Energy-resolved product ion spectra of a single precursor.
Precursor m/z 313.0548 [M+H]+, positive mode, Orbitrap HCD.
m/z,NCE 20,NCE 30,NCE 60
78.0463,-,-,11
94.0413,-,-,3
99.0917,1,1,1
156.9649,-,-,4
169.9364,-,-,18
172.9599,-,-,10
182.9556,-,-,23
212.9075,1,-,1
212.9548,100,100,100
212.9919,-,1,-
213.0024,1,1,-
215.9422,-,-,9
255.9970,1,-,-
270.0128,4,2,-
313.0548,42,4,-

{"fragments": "212.9548 C8H6BrO2+; 172.9599 C6H6BrO+; 169.9364 C6H3BrO+; 78.0463 C6H6+", "formula": "C13H17BrN2O2", "smiles": "COc1ccc(Br)cc1C(=O)N1CCN(C)CC1"}
